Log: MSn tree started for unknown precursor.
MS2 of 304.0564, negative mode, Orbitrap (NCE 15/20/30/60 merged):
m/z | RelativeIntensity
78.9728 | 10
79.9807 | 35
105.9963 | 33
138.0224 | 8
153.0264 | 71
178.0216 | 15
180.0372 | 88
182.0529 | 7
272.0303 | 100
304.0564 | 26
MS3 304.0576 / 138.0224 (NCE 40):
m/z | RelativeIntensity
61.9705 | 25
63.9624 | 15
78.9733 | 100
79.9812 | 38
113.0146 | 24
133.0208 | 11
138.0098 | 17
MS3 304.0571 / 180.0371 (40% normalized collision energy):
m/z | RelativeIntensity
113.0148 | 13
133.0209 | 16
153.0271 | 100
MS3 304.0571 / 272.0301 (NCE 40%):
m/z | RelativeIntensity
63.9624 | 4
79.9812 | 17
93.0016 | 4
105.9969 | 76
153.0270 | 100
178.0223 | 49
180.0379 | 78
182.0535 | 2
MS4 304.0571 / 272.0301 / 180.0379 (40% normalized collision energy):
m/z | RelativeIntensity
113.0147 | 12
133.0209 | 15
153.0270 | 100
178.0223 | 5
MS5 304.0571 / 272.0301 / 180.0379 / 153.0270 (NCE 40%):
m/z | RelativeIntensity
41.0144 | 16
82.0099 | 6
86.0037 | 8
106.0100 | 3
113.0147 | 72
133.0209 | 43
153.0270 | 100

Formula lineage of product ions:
C11H12F2N3O3S-, minus C3H8O3S gives C8H4F2N3-
C11H12F2N3O3S-, minus CH4O gives C10H8F2N3O2S-, minus C2H4O2S gives C8H4F2N3-, minus CHN gives C7H3F2N2-
adduct: [M-H]-
formula: C11H13F2N3O3S
smiles: COCCS(=O)(=O)NCc1nc2c(F)c(F)ccc2[nH]1
name: N-[(4,5-difluoro-1H-1,3-benzodiazol-2-yl)methyl]-2-methoxyethane-1-sulfonamide
